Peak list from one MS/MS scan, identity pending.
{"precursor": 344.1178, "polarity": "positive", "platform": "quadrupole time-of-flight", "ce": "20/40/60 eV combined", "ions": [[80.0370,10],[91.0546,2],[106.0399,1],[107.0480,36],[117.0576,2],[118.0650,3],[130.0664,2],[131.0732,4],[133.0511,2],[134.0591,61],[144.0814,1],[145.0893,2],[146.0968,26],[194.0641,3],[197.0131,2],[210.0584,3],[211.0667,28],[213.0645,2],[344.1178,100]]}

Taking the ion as [M+H]+, the neutral mass is 344.1178 - 1.0073 = 343.1105 Da.
Of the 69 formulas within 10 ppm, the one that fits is C16H17N5O2S (+0.7 ppm, RDBE 11).
Subformula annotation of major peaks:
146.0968 C10H12N+, loss of C6H6N4O2S
131.0732 C9H9N+, loss of C7H9N4O2S
118.0650 C8H8N+, loss of C8H10N4O2S
The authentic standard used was 1-methyl-N-{[1,2,4]triazolo[4,3-a]pyridin-6-yl}-1,2,3,4-tetrahydroquinoline-7-sulfonamide, C16H17N5O2S, SMILES c1nnc2ccc(NS(=O)(=O)c3ccc4c(c3)N(C)CCC4)cn12.
